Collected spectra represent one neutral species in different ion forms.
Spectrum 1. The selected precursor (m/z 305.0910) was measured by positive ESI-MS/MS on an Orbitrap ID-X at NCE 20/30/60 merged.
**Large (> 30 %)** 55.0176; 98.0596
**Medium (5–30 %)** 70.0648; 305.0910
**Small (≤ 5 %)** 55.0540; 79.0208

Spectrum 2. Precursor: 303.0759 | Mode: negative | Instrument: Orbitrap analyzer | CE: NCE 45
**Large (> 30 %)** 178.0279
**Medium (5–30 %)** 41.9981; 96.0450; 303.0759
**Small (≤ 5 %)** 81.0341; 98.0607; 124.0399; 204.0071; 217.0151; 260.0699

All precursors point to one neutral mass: 304.0837 from 305.0910 as [M+H]+, 304.0832 from 303.0759 as [M-H]-.
Determine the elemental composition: C13H12F4N2O2. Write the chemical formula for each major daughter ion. from the [M+H]+ precursor, 98.0596 C5H8NO+; 70.0648 C4H8N+; 55.0540 C4H7+; 55.0176 C3H3O+. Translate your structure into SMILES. O=C1CCCC(C(=O)Nc2ccc(F)c(C(F)(F)F)c2)N1.
